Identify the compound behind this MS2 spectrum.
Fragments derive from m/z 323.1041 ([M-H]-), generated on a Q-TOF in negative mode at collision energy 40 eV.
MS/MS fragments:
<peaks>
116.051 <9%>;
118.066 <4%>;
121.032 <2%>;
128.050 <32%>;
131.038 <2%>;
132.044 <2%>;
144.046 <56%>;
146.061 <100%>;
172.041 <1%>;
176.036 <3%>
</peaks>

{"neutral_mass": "324.1110", "precursor_ion": "C18H15N2O4-", "fragments": "176.036 C9H6NO3-, 146.061 C9H8NO-, 144.046 C9H6NO-, 128.050 C9H6N-, 118.066 C8H8N-, 116.051 C8H6N-", "formula": "C18H16N2O4", "rdbe": "12", "groups": "carboxylic acid; amide; lactam; benzene ring", "smiles": "O=C1CC(C(=O)NCc2ccc(C(=O)O)cc2)c2ccccc2N1"}
